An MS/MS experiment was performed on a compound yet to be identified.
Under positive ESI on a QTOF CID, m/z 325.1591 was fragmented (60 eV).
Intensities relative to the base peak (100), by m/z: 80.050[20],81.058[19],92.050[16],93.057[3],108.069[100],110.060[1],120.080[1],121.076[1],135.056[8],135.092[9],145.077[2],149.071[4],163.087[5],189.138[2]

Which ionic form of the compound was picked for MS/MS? [M+H]+. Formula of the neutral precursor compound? C16H24N2O3S. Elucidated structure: Cc1ccn(C(=O)C(C)S(C)(=O)=O)c(=NC2CCCCC2)c1.
